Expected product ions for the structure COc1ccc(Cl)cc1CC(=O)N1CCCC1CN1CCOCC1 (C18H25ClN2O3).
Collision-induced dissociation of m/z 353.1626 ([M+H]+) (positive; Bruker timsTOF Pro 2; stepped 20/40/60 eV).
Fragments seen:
|m/z|Intensität|Zuordnung|
|-----|-----|-----|
|84.0815|139|C5H10N+|
|125.0163|165|C7H6Cl+|
|127.0318|22|C7H8Cl+|
|140.0035|27|C7H5ClO+|
|155.0270|158|C8H8ClO+|
|167.9982|25|C8H5ClO2+|
|234.0691|58|C13H13ClNO+|
|251.0718|77||
|266.0952|1000|C14H17ClNO2+|
|353.1639|890|C18H26ClN2O3+|
Ion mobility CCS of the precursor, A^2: 179.7
